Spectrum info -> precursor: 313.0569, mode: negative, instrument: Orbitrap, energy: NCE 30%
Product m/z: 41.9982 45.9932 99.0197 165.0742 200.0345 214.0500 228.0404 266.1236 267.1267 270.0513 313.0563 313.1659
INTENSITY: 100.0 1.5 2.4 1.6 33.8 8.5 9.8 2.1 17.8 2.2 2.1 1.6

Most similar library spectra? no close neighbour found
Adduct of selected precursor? [M-H]-
neutral_monoisotopic_mass: 314.0651
Give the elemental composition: C14H10N4O5
Key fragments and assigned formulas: 228.0404 C11H6N3O3-, 200.0345 C11H6NO3-, 41.9982 CNO-
Which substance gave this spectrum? dantrolene
Suggested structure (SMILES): O=C1CN(N=Cc2ccc(-c3ccc([N+](=O)[O-])cc3)o2)C(=O)N1
